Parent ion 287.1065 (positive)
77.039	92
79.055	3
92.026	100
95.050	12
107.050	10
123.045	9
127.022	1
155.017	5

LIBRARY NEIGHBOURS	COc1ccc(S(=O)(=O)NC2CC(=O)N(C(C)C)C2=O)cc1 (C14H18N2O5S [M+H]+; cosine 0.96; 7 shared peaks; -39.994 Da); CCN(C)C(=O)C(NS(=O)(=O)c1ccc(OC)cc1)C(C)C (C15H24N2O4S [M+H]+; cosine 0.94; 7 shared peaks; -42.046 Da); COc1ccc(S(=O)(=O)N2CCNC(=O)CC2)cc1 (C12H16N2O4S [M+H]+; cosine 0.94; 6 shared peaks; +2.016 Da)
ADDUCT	[M+H]+
FORMULA	C12H18N2O4S
PRECURSOR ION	C12H19N2O4S+
FRAGMENTS	95.050 C6H7O+, 92.026 C6H4O+, 77.039 C6H5+
GROUPS	amide, methoxy, sulfonamide, benzene ring
SMILES	COc1ccc(S(=O)(=O)NC(C)C(=O)N(C)C)cc1
INSTRUMENT	Bruker timsTOF Pro 2
COLLISION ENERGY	60 eV
CCS	162.4
